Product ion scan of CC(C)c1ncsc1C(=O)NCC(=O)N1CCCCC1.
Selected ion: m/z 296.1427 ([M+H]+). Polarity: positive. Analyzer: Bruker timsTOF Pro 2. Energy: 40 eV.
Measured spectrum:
86.0963 : 84 <C5H12N+>;
99.0266 : 55;
126.0376 : 102 <C6H8NS+>;
128.0535 : 82 <C6H10NS+>;
154.0327 : 762 <C7H8NOS+>;
169.0975 : 55 <C8H13N2O2+>;
183.0594 : 1000 <C8H11N2OS+>;
185.0556 : 58
